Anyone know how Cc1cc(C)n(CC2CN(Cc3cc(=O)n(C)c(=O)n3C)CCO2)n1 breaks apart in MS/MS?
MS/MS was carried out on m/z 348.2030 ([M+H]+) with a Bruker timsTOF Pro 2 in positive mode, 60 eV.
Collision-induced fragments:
Intense | 109.076 [C6H9N2+] 123.092 [C7H11N2+] 135.092 [C8H11N2+] 151.087 [C8H11N2O+] 153.103 [C8H13N2O+]
Moderate | 94.065 [C6H8N+] 112.076 [C6H10NO+] 125.071 [C6H9N2O+]
